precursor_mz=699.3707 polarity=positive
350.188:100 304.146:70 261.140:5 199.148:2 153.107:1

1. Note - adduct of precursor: [2M+H]+
2. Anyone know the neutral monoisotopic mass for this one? 349.1802
3. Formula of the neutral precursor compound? C18H24FN3O3
4. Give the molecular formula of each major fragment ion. 304.146 C16H19FN3O2+; 261.140 C15H18FN2O+
5. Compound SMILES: CCOC(=O)NC1CCN(C2CCN(c3ccccc3F)C2=O)CC1
6. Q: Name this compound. ethyl N-{1-[1-(2-fluorophenyl)-2-oxopyrrolidin-3-yl]piperidin-4-yl}carbamate
7. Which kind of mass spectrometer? Bruker timsTOF Pro 2
8. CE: 40 eV
9. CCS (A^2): 259.3
